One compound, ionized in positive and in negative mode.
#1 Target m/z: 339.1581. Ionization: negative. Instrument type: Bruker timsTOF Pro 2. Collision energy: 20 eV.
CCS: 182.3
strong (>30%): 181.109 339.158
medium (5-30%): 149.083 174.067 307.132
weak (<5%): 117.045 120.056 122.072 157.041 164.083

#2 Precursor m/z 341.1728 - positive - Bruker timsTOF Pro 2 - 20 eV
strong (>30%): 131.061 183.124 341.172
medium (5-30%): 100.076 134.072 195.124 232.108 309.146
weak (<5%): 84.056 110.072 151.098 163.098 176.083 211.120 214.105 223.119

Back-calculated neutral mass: 340.1654 from 339.1581 as [M-H]-; 340.1655 from 341.1728 as [M+H]+.
formula	C17H20N6O2
fragments	from the [M-H]- precursor, 307.132 C16H15N6O-, 181.109 C8H13N4O-, 174.067 C9H8N3O-, 149.083 C7H9N4-
smiles	C1C(OC)CN(C(=O)Cn2ncc3ccccc32)C1c1nc(C)n[nH]1
